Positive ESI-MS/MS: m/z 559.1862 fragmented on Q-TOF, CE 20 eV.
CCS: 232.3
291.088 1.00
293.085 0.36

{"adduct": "[2M+Na]+", "formula": "C13H17ClN2O2"}
